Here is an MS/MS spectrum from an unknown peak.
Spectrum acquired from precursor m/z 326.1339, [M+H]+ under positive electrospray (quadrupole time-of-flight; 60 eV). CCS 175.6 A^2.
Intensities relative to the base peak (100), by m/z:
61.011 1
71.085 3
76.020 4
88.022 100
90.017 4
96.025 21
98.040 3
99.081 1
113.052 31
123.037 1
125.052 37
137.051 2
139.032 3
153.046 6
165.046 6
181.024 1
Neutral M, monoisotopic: 325.1260. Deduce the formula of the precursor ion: C15H21FN3O2S+. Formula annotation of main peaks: 165.046 C8H6FN2O+; 125.052 C6H6FN2+; 113.052 C5H6FN2+; 96.025 C5H3FN+; 88.022 C3H6NS+. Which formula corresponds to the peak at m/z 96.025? C5H3FN+. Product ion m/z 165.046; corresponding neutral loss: C7H15NOS. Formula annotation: C15H20FN3O2S. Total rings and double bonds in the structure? 7. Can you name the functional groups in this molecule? amide; thioether; pyridine; aryl fluoride. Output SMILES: CC(C)(C)CC(=O)N1CSCC1C(=O)Nc1ccc(F)cn1.
